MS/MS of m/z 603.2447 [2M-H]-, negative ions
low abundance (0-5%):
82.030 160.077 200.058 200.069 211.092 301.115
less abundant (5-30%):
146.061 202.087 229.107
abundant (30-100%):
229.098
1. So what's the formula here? C16H18N2O4
2. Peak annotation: 229.098 C13H13N2O2-; 202.087 C12H12NO2-; 146.061 C9H8NO-
3. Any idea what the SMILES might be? O=C(O)CCN(C(=O)c1ccc2c(c1)CCC(=O)N2)C1CC1
4. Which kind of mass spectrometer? Bruker timsTOF Pro 2
5. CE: 60 eV
6. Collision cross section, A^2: 229.7
